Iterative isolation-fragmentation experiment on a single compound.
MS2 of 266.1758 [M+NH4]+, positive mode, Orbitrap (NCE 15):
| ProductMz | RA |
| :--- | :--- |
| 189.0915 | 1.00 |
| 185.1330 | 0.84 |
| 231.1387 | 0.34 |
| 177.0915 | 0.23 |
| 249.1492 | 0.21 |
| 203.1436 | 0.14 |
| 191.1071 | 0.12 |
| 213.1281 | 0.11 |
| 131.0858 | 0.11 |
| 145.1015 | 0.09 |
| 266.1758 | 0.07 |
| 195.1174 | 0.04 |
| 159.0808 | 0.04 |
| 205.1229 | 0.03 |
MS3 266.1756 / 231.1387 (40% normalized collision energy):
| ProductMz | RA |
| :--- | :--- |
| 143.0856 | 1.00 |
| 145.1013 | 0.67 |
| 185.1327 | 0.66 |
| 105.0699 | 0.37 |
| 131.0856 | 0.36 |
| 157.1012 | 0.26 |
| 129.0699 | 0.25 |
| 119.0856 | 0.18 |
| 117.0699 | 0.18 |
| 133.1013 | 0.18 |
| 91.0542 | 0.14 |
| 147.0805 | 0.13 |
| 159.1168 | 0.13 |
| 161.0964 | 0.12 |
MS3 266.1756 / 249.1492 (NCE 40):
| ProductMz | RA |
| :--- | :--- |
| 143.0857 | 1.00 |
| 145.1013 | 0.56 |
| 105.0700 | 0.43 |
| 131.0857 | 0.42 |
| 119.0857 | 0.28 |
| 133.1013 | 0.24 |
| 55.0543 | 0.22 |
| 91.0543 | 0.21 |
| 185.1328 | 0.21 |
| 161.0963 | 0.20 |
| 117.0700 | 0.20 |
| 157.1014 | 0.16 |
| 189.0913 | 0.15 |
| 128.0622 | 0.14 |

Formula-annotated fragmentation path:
C15H24NO3+, minus H5NO gives C15H19O2+
C15H24NO3+, minus H3N gives C15H21O3+
Q: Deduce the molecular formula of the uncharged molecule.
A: C15H20O3
Q: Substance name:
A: Arteannuin B
Q: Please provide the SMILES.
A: C=C1C(=O)OC23C1CCC(C)C2CCC1(C)OC13
